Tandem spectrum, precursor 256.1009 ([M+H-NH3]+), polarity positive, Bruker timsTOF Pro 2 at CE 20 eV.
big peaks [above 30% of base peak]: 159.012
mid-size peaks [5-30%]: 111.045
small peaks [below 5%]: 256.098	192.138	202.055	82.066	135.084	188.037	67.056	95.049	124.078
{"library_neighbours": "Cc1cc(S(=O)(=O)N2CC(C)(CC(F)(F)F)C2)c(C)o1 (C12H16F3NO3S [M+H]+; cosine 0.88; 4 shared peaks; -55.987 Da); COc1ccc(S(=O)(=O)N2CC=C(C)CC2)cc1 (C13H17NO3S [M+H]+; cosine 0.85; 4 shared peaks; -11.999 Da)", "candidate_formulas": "C12H20N2O3S (+2.6 ppm), C9H19ClF2N4O (-5.0 ppm), C8H20N2O8 (-6.6 ppm), C9H18F2N2O5 (+6.6 ppm), C13H21O4P (+8.9 ppm); 25 CHNOPSFCl formulas within 10 ppm", "formula": "C12H20N2O3S", "smiles": "Cc1cc(S(=O)(=O)N2CCC(N)CC2C)c(C)o1"}
